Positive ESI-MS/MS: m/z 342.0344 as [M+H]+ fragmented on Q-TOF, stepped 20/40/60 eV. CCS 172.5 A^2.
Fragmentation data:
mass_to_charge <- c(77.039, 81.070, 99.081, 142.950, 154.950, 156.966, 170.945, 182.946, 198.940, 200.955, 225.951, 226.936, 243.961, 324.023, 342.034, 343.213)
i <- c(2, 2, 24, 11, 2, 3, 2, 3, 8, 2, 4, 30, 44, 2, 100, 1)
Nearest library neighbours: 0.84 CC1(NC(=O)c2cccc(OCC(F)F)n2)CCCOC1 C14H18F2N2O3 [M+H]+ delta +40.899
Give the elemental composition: C14H16BrNO4
Give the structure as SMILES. CC1(NC(=O)c2cc(Br)cc(C(=O)O)c2)CCCOC1
